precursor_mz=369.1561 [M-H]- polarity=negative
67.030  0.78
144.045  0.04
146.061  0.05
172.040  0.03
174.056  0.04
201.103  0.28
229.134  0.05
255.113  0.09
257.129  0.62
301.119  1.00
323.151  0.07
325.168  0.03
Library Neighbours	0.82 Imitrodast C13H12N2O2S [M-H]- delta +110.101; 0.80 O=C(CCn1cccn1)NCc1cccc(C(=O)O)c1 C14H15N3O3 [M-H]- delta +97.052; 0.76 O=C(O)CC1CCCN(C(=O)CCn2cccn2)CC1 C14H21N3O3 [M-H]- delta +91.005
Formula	C19H22N4O4
Fragments	301.119 C16H17N2O4-, 257.129 C15H17N2O2-, 255.113 C15H15N2O2-, 201.103 C12H13N2O-, 67.030 C3H3N2-
Groups	carboxylic acid, amide, benzene ring, piperidine, imidazole
Smiles	O=C(CCn1ccnc1)Nc1cccc(C(=O)N2CCCCC2C(=O)O)c1
Instrument	Orbitrap ID-X
Collision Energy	NCE 30%
